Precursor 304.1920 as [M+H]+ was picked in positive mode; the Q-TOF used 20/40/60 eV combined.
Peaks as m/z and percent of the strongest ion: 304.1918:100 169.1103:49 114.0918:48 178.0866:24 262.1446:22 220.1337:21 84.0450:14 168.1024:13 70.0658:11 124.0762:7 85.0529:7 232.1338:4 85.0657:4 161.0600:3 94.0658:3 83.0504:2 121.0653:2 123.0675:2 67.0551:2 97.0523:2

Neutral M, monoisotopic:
303.1834
What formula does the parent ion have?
C18H26NO3+
Peak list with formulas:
262.1446 C15H20NO3+, 220.1337 C13H18NO2+, 178.0866 C10H12NO2+, 169.1103 C9H15NO2+, 168.1024 C9H14NO2+, 114.0918 C6H12NO+, 84.0450 C4H6NO+, 70.0658 C4H8N+
State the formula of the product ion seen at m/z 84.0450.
C4H6NO+
Mass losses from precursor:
C3H6 (propene) to 262.1446
Substructure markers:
70.0658 = pyrrolinium (proline/pyrrolidine immonium)
What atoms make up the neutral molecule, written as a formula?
C18H25NO3
Total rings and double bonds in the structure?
7
Functional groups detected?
lactam, benzene ring
Candidate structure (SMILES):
CC(C)c1ccc(OC2CCN(C3CCOCC3)C2=O)cc1
